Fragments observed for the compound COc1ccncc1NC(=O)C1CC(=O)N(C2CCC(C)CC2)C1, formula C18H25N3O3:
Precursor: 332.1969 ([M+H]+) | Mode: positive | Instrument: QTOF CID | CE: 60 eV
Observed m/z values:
{"peak_list": [
  {"m_z": 80.050, "rel": 3, "ann": "C5H6N+"},
  {"m_z": 98.060, "rel": 2, "ann": "C5H8NO+"},
  {"m_z": 108.045, "rel": 4, "ann": "C6H6NO+"},
  {"m_z": 110.048, "rel": 6, "ann": "C5H6N2O+"},
  {"m_z": 125.071, "rel": 100, "ann": "C6H9N2O+"},
  {"m_z": 135.056, "rel": 3, "ann": "C7H7N2O+"},
  {"m_z": 161.071, "rel": 25, "ann": "C9H9N2O+"}
]}
Collision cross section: 182.4
